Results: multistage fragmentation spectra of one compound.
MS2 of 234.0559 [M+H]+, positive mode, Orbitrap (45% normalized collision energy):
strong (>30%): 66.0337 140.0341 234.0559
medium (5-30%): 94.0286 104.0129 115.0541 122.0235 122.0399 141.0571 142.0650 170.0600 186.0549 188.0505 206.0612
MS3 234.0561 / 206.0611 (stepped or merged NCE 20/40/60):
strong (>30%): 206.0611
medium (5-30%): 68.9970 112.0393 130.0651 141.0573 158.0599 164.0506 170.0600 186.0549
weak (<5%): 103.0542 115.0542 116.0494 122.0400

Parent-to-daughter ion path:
C12H9FNO3+, minus CO gives C11H9FNO2+
Formula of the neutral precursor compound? C12H8FNO3
Name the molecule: 4-pyridinecarboxylic acid,2-(2-fluorophenoxy)-
Which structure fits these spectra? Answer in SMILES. O=C(O)c1ccnc(Oc2ccccc2F)c1
